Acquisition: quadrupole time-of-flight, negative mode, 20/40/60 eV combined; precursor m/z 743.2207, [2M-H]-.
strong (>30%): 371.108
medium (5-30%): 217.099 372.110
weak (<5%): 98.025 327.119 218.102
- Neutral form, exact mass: 372.1144
- Top-ranked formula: C19H20N2O4S
- Name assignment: 3-[(1-benzyl-5-oxopyrrolidin-3-yl)formamido]-3-(thiophen-2-yl)propanoic acid
- Assigned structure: O=C(O)CC(NC(=O)C1CC(=O)N(Cc2ccccc2)C1)c1cccs1
